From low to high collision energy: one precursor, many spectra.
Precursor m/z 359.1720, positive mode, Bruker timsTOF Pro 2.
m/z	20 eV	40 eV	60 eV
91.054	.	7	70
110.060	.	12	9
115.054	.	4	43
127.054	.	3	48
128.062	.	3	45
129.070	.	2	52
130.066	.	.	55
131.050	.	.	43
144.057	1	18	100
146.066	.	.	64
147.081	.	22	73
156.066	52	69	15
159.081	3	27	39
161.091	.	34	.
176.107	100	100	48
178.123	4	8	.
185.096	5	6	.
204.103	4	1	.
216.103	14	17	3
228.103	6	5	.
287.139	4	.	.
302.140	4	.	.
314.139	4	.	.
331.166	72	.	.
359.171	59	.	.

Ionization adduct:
[M+H]+
What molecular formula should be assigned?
C18H22N4O4
Any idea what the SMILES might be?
OC1COCC1n1cc(C(=O)N2CCc3ccc(OC)cc3CC2)nn1
State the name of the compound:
(3S,4R)-4-[4-(7-methoxy-2,3,4,5-tetrahydro-1H-3-benzazepine-3-carbonyl)-1H-1,2,3-triazol-1-yl]oxolan-3-ol
